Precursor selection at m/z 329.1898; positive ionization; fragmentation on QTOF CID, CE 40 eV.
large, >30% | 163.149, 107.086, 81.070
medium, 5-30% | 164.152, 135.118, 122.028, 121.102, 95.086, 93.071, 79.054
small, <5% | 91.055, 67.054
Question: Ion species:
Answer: [M+H]+
Question: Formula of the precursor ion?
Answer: C16H29N2O3S+
Question: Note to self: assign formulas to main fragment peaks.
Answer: 163.149 C12H19+; 122.028 C3H8NO2S+; 121.102 C9H13+; 107.086 C8H11+; 81.070 C6H9+
Question: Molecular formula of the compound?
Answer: C16H28N2O3S
Question: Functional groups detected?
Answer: amide, sulfonamide
Question: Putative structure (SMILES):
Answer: CC(NS(C)(=O)=O)C(=O)NC(C)C12CC3CC(CC(C3)C1)C2
Question: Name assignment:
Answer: N-[1-(adamantan-1-yl)ethyl]-2-methanesulfonamidopropanamide
